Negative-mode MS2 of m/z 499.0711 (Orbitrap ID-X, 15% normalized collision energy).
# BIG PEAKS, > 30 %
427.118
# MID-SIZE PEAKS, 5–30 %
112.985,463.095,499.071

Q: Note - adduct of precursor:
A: [M+Cl]-
Q: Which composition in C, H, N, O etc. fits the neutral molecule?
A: C22H18Cl2N8
Q: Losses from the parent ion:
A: ClH (hydrogen chloride) to 463.095
Q: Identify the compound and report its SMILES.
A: Cc1cnc(-c2cnc(NCCNc3ccc(C#N)cn3)nc2-c2ccc(Cl)cc2Cl)[nH]1
